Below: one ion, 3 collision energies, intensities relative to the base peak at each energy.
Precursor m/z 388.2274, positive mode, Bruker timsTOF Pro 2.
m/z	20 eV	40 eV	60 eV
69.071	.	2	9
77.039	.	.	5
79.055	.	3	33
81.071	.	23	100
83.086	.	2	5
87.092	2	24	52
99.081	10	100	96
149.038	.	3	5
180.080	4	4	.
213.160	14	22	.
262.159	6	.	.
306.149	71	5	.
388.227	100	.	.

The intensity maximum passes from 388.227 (C18H34N3O4S+) at low energy to 81.071 (C6H9+) at high energy.
Ionization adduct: [M+H]+. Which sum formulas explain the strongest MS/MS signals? 306.149 C12H24N3O4S+, 213.160 C11H21N2O2+, 99.081 C6H11O+, 87.092 C4H11N2+, 81.071 C6H9+, 79.055 C6H7+. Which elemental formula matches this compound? C18H33N3O4S. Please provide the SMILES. C1(C)CCOC(C(=O)N2CCN(S(=O)(=O)N(C)C3CCCCC3)CC2)C1. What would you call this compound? N-cyclohexyl-N-methyl-4-[(2S,4S)-4-methyloxane-2-carbonyl]piperazine-1-sulfonamide.
